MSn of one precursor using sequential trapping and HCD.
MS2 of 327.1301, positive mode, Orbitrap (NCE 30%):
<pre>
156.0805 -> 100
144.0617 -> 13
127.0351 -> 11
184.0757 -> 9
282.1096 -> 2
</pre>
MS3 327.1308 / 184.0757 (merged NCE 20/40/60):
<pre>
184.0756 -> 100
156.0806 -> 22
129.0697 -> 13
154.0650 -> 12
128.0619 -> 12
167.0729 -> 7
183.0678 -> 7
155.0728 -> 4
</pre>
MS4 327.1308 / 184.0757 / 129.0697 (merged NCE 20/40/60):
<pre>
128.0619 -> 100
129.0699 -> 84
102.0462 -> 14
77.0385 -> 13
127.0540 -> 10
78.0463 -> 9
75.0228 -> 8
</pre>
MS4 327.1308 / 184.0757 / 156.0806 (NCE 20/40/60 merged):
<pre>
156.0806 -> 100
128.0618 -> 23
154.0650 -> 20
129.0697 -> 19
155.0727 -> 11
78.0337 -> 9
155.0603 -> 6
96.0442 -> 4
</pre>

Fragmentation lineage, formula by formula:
C19H17F2N2O+, minus C7H7F2N gives C12H10NO+, minus C2HNO gives C10H9+
C19H17F2N2O+, minus C7H7F2N gives C12H10NO+, minus CO gives C11H10N+
Adduct: [M+H]+
Formula: C19H16F2N2O
Name: N-[(2,5-DIFLUOROPHENYL)METHYL]-2-(1-PHENYL-1H-PYRROL-2-YL)ACETAMIDE
Smiles: O=C(Cc1cccn1-c1ccccc1)NCc1cc(F)ccc1F
